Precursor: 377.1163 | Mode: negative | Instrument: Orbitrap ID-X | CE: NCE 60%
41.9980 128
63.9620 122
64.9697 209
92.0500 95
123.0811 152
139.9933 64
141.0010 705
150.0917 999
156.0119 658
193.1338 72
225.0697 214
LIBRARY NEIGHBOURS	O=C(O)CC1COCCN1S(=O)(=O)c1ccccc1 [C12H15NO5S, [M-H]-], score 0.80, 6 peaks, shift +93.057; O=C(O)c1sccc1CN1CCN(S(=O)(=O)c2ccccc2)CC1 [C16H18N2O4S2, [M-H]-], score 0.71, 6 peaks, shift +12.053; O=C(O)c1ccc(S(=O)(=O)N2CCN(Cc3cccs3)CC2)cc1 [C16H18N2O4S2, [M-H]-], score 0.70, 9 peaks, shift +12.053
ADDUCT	[M-H]-
CANDIDATE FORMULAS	C16H19ClF4N4 (+0.4 ppm), C12H23N6O4PS (-0.9 ppm), C14H26F3O4PS (-1.5 ppm), C18H22N2O5S (-3.6 ppm), C15H23ClF4O4 (+3.9 ppm); 66 CHNOPSFCl formulas within 5 ppm
FORMULA	C18H22N2O5S
SMILES	CC1=C(C(=O)N2CCN(S(=O)(=O)c3ccc(C(=O)O)cc3)CC2)CCC1
